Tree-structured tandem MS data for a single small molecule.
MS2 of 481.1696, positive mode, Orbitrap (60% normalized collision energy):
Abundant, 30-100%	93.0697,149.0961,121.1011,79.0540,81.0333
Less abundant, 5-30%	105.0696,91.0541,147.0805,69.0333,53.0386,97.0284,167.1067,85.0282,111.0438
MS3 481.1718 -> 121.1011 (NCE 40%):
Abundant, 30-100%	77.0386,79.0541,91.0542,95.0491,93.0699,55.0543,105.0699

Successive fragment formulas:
C23H29O11+ -(C14H16O11)-> C9H13+
Question: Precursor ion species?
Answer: [M+H-H2O]+
Question: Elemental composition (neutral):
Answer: C23H30O12
Question: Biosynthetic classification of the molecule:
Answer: Shikimates and Phenylpropanoids; Phenolic acids (C6-C1)
Question: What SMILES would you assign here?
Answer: CC(C)(O)C1CC=C(C(=O)OCC2OC(Oc3cc(C(=O)O)cc(O)c3O)C(O)C(O)C2O)CC1
Question: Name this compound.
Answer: cypellocarpin A
Question: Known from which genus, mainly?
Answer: Eucalyptus
